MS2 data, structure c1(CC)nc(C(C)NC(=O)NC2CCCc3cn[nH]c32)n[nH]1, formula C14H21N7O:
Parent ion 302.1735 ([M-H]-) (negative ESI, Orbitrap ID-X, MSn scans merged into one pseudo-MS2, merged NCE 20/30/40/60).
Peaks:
41.014 35 CHN2-
96.057 10 C4H6N3-
107.049 9 C5H5N3-
122.072 20 C6H8N3-
123.080 3 C6H9N3-
139.099 100 C6H11N4-
302.173 2 C14H20N7O-
